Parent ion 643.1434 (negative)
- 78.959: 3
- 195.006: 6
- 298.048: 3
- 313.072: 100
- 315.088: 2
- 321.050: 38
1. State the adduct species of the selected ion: [M+Cl]-
2. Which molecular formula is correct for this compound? C28H32O15
3. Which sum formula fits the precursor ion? C28H32ClO15-
4. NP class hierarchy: Shikimates and Phenylpropanoids > Isoflavonoids > Isoflavones
5. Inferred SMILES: COc1ccc(-c2coc3cc(OC4OC(COC5OCC(O)C(O)C5O)C(O)C(O)C4O)c(OC)c(O)c3c2=O)cc1
6. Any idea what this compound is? Kakkalide
7. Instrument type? Orbitrap ID-X
8. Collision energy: NCE 30
